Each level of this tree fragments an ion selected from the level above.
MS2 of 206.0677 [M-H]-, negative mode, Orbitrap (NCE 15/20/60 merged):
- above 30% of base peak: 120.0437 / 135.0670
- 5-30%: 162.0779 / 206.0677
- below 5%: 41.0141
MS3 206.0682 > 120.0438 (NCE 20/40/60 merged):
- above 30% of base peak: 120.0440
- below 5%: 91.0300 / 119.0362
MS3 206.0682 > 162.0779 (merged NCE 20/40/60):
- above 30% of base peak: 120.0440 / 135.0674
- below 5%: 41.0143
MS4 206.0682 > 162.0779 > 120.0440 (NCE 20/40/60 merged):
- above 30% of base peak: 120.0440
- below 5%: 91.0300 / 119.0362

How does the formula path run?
C8H8N5O2- -(CO2)-> C7H8N5- -(C2H4N)-> C5H4N4-
Formula	C8H9N5O2
Smiles	Cc1nn(C)c(-n2cncn2)c1C(=O)O
